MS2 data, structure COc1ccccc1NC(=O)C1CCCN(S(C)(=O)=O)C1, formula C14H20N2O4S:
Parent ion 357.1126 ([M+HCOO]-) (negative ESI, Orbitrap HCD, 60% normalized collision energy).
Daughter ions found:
44.9977:14 63.9620:3[O2S-] 78.9855:8[CH3O2S-] 83.0498:16[C5H7O-] 93.9964:4[CH4NO2S-] 106.0421:3[C7H6O-] 107.0373:7[C6H5NO-] 110.0608:3[C6H8NO-] 120.0122:20[C3H6NO2S-] 122.0608:64[C7H8NO-] 134.0245:6[C7H4NO2-] 218.1062:3[C12H14N2O2-] 233.1298:100[C13H17N2O2-]
